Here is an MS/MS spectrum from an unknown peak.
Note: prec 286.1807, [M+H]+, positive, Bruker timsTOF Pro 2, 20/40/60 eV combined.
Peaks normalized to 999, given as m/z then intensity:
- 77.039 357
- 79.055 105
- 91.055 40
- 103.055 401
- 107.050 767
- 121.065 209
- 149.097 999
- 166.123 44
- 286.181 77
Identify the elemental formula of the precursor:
C18H24NO2+
Fragment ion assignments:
166.123 C10H16NO+; 149.097 C10H13O+; 121.065 C8H9O+; 107.050 C7H7O+; 103.055 C8H7+; 91.055 C7H7+; 79.055 C6H7+; 77.039 C6H5+
What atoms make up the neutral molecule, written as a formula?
C18H23NO2
IHD?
8
What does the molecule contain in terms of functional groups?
alcohol; secondary amine; benzene ring
Name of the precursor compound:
2-phenyl-2-({[3-(propan-2-yloxy)phenyl]methyl}amino)ethan-1-ol
Please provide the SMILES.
c1c(CNC(CO)c2ccccc2)cccc1OC(C)C
